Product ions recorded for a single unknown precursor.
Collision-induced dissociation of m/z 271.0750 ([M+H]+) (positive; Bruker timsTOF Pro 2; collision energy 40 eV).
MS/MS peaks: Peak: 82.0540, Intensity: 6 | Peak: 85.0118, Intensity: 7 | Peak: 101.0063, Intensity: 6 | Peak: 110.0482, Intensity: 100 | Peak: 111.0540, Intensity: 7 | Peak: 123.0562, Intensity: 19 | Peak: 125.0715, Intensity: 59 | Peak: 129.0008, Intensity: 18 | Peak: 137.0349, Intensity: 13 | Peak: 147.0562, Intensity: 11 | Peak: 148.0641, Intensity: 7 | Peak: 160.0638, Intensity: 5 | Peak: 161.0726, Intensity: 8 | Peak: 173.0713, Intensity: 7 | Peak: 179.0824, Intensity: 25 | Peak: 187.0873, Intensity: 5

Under [M+H]+, neutral M equals 271.0750 - 1.0073 = 270.0677 Da.
formula_candidates=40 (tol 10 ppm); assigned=C11H14N2O4S; error=+1.1 ppm; rdbe=6
Explaining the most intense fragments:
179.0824 C9H11N2O2+, loss of C2H4O2S
173.0713 C10H9N2O+, loss of CH6O3S
148.0641 C8H8N2O+, loss of C3H7O3S
147.0562 C8H7N2O+, loss of C3H8O3S
137.0349 C6H5N2O2+, loss of C5H10O2S
129.0008 C5H5O2S+, loss of C6H10N2O2
125.0715 C6H9N2O+, loss of C5H6O3S
123.0562 C6H7N2O+, loss of C5H8O3S
110.0482 C5H6N2O+, loss of C6H9O3S
Give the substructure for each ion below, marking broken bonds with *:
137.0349 *Oc1ncccc1NC(*)=O
125.0715 *Nc1cccnc1OC
123.0562 *Nc1cccnc1OC
110.0482 *Nc1cccnc1O*
The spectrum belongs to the C11H14N2O4S compound COc1ncccc1NC(=O)C1CCS(=O)(=O)C1.
